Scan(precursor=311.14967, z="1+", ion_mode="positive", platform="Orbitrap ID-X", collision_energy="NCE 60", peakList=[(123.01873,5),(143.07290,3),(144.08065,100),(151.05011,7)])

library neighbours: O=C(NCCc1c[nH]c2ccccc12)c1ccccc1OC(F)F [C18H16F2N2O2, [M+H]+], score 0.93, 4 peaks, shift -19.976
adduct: [M+H]+
candidate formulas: C17H18N4O2 (-1.9 ppm), C12H18F4N4O (+2.3 ppm), C9H20ClFN8O (-2.8 ppm), C10H18N10S (-4.1 ppm); 17 CHNOPSFCl formulas within 5 ppm
formula: C17H18N4O2
smiles: c1nn2c(c1C(=O)NCc1ccc3[nH]c(C)cc3c1)OCCC2
